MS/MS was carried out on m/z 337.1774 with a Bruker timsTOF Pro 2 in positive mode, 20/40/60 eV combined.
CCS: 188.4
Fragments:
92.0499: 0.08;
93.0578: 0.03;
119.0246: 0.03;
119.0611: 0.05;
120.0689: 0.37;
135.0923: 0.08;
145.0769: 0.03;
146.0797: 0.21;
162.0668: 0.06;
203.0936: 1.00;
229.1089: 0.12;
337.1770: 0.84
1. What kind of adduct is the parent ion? [M+H]+
2. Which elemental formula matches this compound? C18H20N6O
3. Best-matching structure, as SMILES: Cc1noc(-c2cccnc2N2CCN(Cc3ccccn3)CC2)n1
